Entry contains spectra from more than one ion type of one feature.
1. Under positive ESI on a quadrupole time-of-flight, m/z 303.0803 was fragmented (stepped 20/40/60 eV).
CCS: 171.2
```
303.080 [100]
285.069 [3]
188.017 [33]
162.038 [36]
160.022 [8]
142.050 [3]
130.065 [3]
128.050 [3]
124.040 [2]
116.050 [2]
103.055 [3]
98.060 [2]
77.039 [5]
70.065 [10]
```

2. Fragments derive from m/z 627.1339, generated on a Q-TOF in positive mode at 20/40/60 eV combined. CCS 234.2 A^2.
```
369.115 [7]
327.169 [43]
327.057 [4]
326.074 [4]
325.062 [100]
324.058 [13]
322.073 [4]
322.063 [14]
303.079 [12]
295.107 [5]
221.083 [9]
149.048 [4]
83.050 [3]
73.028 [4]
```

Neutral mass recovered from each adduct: 302.0730 from 303.0803 as [M+H]+; 302.0723 from 627.1339 as [2M+Na]+.
Empirical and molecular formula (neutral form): C15H14N2O3S. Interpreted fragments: from the [2M+Na]+ precursor, 325.062 C15H14N2NaO3S+, 83.050 C5H7O+, 73.028 C3H5O2+. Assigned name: 1-(3-phenyl-1,2-thiazole-5-carbonyl)pyrrolidine-3-carboxylic acid. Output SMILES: O=C(O)C1CCN(C(=O)c2cc(-c3ccccc3)ns2)C1.
